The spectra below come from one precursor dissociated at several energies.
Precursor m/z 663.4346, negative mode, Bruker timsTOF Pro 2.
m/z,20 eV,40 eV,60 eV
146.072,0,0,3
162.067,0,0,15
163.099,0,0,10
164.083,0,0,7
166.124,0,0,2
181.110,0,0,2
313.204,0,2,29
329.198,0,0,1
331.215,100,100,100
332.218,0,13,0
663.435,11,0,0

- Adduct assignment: [2M-H]-
- Which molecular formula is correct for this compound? C18H28N4O2
- Inferred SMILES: CC1(C)CCC(=CC(=O)NCC2CC(c3nnc[nH]3)CC2O)CC1
